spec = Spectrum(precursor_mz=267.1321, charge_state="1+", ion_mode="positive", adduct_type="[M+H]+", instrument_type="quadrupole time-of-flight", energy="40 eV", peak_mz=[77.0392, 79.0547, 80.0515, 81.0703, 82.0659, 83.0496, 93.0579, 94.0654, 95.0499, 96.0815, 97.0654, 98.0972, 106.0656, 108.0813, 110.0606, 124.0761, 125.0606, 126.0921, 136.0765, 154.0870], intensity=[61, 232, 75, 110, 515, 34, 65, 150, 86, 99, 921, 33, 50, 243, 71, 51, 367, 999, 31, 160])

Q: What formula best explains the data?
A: C11H17F3N2O2
Q: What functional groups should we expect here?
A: amide; secondary amine; pyrrolidine; trifluoromethyl
Q: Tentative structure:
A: O=C(NCCC(F)(F)F)C12CNCC1CCOC2
Q: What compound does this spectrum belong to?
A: rac-(3aR,7aR)-N-(3,3,3-trifluoropropyl)-octahydropyrano[3,4-c]pyrrole-3a-carboxamide
